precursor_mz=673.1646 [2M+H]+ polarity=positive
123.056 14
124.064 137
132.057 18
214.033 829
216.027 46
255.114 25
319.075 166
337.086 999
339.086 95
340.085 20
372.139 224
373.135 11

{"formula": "C15H16N2O5S", "fragments": "337.086 C15H17N2O5S+, 124.064 C6H8N2O+", "smiles": "Cc1cc(C)c(S(=O)(=O)Nc2ccc(=O)n(C)c2)cc1C(=O)O", "instrument": "Bruker timsTOF Pro 2", "collision_energy": "20/40/60 eV combined", "ccs": "242.6"}
